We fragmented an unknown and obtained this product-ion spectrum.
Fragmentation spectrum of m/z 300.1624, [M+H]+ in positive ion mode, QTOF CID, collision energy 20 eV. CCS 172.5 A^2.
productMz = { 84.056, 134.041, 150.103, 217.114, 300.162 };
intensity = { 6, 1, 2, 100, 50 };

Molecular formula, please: C16H18FN5. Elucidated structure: c1cc(C#N)cc(F)c1CN1CCCCC1c1n[nH]c(C)n1.
